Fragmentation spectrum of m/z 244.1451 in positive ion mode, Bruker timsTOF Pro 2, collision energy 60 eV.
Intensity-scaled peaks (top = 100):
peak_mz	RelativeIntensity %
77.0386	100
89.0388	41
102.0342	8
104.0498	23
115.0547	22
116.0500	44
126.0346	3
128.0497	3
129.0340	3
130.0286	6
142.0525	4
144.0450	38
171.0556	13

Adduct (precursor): [M+H]+
Mass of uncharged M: 243.1372
For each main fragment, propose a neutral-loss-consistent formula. 171.0556 C10H7N2O+, 142.0525 C9H6N2+, 126.0346 C9H4N+, 77.0386 C6H5+
Fragment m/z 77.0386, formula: C6H5+
Neutral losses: C4H11N (diethylamine) to 171.0556
Q: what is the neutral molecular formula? C14H17N3O
Substructures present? amide; benzene ring; pyrazole
Identify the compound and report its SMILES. CCN(CC)C(=O)c1c[nH]nc1-c1ccccc1
